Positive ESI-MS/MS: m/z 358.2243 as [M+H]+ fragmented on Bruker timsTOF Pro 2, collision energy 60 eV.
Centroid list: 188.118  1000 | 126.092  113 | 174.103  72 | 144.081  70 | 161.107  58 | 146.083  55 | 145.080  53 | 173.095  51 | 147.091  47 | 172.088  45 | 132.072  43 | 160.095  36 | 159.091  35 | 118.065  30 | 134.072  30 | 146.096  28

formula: C19H27N5O2
smiles: Cc1nc2c(c(C)nn2C)c(C)c1CC(=O)NC(C)CN1CCCC1=O
